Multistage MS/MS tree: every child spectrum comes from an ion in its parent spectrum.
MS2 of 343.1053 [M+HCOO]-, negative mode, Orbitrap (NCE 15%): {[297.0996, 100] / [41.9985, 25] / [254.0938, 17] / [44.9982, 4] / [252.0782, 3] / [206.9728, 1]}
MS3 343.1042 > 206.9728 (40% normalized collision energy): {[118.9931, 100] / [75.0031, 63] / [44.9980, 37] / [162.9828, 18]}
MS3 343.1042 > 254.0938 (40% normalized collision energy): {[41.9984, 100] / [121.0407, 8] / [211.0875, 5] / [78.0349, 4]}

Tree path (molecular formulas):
C16H15N4O5- -(C2H3NO3)-> C14H12N3O2-
- What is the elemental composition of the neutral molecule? C15H14N4O3
- SMILES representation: NC(=O)c1cccc(C(=O)NC(C(N)=O)c2ccccc2)n1
- Any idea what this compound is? N2-[carbamoyl(phenyl)methyl]pyridine-2,6-dicarboxamide
